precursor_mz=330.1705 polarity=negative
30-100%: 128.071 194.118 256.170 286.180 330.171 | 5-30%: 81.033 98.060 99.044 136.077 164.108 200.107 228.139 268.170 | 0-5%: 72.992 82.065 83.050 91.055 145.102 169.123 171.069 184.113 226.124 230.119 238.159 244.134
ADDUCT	[M-H]-
FORMULA	C19H25NO4
FRAGMENTS	286.180 C18H24NO2-, 256.170 C17H22NO-, 194.118 C11H16NO2-
RDBE	8
SMILES	Cc1cccc(C2(NC(=O)C3CC(C)C(C(=O)O)O3)CCCC2)c1
NAME	rac-(2R,3R,5R)-3-methyl-5-{[1-(3-methylphenyl)cyclopentyl]carbamoyl}oxolane-2-carboxylic acid
INSTRUMENT	Bruker timsTOF Pro 2
COLLISION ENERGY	40 eV
CCS	192.1
